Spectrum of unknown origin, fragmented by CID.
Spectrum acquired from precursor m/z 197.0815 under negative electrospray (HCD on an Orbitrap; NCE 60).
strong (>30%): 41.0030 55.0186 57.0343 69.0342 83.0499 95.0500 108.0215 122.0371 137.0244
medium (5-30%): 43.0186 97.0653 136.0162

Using [M-H]-, the arithmetic 197.0815 + 1.0073 gives 198.0888 Da for M.
Within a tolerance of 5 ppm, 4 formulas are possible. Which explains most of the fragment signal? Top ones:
C8H16F2OS -1.1 ppm, 75%
C5H15ClN4O2 +2.1 ppm, 43%
C10H14O4 -2.2 ppm, 100%
C11H15FS +4.7 ppm, 0%
For C10H14O4, m/z 108.0215 corresponds to C6H4O2-; C8H16F2OS offers no such fragment.
best_formula=C10H14O4 ppm_error=-2.2 rdbe=4
Assign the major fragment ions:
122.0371 C7H6O2-, loss of C3H7O2
108.0215 C6H4O2-, loss of C4H9O2
95.0500 C6H7O-, loss of C4H6O3
83.0499 C5H7O-, loss of C5H6O3
69.0342 C4H5O-, loss of C6H8O3
57.0343 C3H5O-, loss of C7H8O3
55.0186 C3H3O-, loss of C7H10O3
Likely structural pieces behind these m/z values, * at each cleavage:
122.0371 *CCCC1=C(*)C(=O)OC1
108.0215 *CCC1=C(*)C(=O)OC1
83.0499 *CCCCC(*)=O
69.0342 *CCCC(*)=O
The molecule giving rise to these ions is CC1=C(CCCCC(=O)O)COC1=O (C10H14O4).
